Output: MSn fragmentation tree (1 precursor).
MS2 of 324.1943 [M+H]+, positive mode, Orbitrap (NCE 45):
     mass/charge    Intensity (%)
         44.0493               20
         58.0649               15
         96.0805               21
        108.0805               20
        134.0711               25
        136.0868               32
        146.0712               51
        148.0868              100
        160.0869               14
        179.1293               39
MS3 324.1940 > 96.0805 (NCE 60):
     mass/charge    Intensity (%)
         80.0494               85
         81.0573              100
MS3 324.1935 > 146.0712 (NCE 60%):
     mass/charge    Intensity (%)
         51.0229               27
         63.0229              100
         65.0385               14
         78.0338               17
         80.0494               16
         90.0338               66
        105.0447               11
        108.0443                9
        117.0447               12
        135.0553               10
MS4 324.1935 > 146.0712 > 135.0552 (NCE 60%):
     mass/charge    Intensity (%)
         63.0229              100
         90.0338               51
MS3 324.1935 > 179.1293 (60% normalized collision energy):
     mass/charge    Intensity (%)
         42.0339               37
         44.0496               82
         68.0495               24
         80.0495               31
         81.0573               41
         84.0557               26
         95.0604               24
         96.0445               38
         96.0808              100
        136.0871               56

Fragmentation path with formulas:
C17H22N7+ -(C11H12N6)-> C6H10N+
C17H22N7+ -(C9H14N4)-> C8H8N3+
C17H22N7+ -(C8H7N3)-> C9H15N4+
- What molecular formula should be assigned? C17H21N7
- Write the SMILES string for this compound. Cc1nc(C2CN(C)CC23CN(c2ccc(C#N)c(C)n2)C3)n[nH]1
